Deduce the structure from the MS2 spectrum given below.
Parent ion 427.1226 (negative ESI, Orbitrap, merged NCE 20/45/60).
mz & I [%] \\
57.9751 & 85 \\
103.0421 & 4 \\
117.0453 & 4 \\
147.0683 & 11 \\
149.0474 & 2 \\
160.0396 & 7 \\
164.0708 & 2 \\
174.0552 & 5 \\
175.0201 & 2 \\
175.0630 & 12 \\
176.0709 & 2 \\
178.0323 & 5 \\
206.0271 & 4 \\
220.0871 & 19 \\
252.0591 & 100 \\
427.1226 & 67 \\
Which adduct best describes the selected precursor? [M-H]-. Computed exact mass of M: 428.1307. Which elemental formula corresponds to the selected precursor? C24H19N4O2S-. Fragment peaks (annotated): 252.0591 C14H10N3S-, 220.0871 C14H10N3-, 160.0396 C9H6NO2-. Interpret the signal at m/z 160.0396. C9H6NO2-. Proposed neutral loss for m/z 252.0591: C10H9NO2. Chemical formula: C24H20N4O2S. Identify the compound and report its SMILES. CC(=O)Nc1ccc(C(=O)CSc2nnc(-c3ccccc3)n2-c2ccccc2)cc1.
